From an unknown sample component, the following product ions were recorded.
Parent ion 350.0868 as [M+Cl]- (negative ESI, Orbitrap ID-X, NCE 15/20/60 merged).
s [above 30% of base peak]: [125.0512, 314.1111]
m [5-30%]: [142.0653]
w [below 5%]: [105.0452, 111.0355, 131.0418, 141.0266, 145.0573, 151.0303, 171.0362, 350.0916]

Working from [M+Cl]-: M = 350.0868 - 34.9694 = 315.1174 Da.
Tolerance 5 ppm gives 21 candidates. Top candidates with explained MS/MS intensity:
C7H13F4N9O -1.7 ppm, 32%
C10H12F3N9 +2.0 ppm, 34%
C12H18FN5O2S +2.8 ppm, 32%
C17H15F2N3O -2.9 ppm, 39%
Final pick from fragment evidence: C17H15F2N3O, at -2.9 ppm, RDBE 11.
Going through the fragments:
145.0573 C6H7F2N2-, loss of C11H8ClNO
142.0653 C10H8N-, loss of C7H7ClF2N2O
131.0418 C5H5F2N2-, loss of C12H10ClNO
125.0512 C6H6FN2-, loss of C11H9ClFNO
105.0452 C6H5N2-, loss of C11H10ClF2NO
Explained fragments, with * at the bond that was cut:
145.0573 *Cn1nc(C(F)F)cc1C
142.0653 *Nc1cccc2ccccc12
131.0418 *n1nc(C(F)F)cc1C
Compound: Cc1cc(C(F)F)nn1CC(=O)Nc1cccc2ccccc12; Formula: C17H15F2N3O
